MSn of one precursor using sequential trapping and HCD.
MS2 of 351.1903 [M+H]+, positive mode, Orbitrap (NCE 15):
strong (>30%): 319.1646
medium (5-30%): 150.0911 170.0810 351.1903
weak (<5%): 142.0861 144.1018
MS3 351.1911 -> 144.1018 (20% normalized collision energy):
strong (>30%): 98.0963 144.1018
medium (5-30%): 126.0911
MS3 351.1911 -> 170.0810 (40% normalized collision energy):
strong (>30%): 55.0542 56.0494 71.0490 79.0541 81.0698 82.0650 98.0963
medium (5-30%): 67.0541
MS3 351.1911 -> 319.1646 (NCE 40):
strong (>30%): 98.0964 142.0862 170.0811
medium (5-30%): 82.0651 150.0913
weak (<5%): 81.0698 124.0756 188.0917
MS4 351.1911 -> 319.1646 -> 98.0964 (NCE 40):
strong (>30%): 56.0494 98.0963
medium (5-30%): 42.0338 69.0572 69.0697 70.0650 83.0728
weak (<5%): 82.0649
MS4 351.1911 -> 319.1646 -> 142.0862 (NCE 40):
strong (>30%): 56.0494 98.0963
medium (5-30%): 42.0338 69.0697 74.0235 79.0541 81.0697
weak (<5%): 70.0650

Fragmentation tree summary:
C18H27N2O5+ -(C11H13NO3)-> C7H14NO2+
C18H27N2O5+ -(C10H15NO2)-> C8H12NO3+
C18H27N2O5+ -(CH4O)-> C17H23N2O4+ -(C11H11NO4)-> C6H12N+
C18H27N2O5+ -(CH4O)-> C17H23N2O4+ -(C10H11NO2)-> C7H12NO2+
MolecularFormula: C18H26N2O5. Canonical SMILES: COc1cccc(C(CNC(=O)N2CCC(C)(C(=O)O)CC2)OC)c1.
